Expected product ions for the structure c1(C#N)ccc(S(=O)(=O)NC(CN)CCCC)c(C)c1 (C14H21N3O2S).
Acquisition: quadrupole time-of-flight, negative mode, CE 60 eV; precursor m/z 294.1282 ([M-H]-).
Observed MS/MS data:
strong (>30%): 116.0512 132.0456
medium (5-30%): 131.0377 131.0616 134.0074 162.0020
weak (<5%): 63.9613 64.9696 118.0304 141.0461
Collision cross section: 165.7
